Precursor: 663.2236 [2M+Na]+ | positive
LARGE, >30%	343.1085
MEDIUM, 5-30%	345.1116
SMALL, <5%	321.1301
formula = C16H20N2O3S
precursor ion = C32H40N4NaO6S2+
fragments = 343.1085 C16H20N2NaO3S+
name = 2-tert-butyl-N-[(4-hydroxy-3-methoxyphenyl)methyl]-1,3-thiazole-5-carboxamide
smiles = COc1cc(CNC(=O)c2cnc(C(C)(C)C)s2)ccc1O
instrument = Bruker timsTOF Pro 2
collision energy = 20/40/60 eV combined
ccs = 254.2
